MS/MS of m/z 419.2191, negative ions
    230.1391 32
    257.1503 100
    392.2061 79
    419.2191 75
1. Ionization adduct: [M-H]-
2. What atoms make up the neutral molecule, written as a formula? C23H28N6O2
3. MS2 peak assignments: 392.2061 C22H26N5O2-; 257.1503 C13H17N6-; 230.1391 C12H16N5-
4. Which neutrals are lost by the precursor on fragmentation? CHN (hydrogen cyanide) to 392.2061
5. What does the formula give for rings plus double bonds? 13
6. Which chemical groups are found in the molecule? amide; methoxy; benzene ring; piperidine; pyrazole; pyrimidine
7. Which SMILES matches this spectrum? COc1ccc(CCC(=O)Nc2cnn(-c3ncncc3N3CCC(C)CC3)c2)cc1
8. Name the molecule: 3-(4-METHOXYPHENYL)-N-{1-[5-(4-METHYLPIPERIDIN-1-YL)PYRIMIDIN-4-YL]-1H-PYRAZOL-4-YL}PROPANAMIDE
9. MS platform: Orbitrap ID-X
10. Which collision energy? NCE 30
